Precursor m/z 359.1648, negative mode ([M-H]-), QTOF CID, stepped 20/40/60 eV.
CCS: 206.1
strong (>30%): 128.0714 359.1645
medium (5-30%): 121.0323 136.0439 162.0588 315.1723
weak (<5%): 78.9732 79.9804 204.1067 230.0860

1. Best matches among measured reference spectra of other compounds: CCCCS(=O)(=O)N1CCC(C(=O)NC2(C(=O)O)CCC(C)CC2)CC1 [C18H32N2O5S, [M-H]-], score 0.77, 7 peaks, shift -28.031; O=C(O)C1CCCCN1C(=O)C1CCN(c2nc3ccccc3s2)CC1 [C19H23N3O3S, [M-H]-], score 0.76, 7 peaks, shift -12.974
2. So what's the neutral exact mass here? 360.1719
3. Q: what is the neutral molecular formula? C16H28N2O5S
4. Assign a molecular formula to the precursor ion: C16H27N2O5S-
5. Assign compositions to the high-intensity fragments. 315.1723 C15H27N2O3S-; 230.0860 C10H16NO3S-; 162.0588 C6H12NO2S-; 136.0439 C4H10NO2S-; 128.0714 C6H10NO2-; 121.0323 C4H9O2S-
6. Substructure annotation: carboxylic acid; amide; sulfonamide; piperidine
7. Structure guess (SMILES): CCCCS(=O)(=O)N1CCC(C(=O)N2CCCCC2C(=O)O)CC1
